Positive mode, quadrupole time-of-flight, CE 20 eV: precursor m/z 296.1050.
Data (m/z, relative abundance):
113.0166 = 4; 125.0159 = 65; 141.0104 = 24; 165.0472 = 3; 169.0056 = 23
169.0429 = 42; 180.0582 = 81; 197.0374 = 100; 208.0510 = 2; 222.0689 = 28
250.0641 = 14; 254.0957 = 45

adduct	[M+H]+
neutral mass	295.0975
candidate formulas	C8H17F4N3O2S (-0.1 ppm), C15H18ClNO3 (+0.7 ppm), C10H19Cl2N5O (+3.6 ppm), C13H17ClF3NO (+9.0 ppm); 34 CHNOPSFCl formulas within 10 ppm
formula	C15H18ClNO3
fragments	254.0957 C13H17ClNO2+, 197.0374 C10H10ClO2+, 180.0582 C10H11ClN+, 169.0429 C9H10ClO+, 125.0159 C7H6Cl+
neutral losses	C2H2O (ketene) to 254.0957
smiles	O(CC)C(=O)C(c1ccc(Cl)cc1)N(C(C)=O)C1CC1
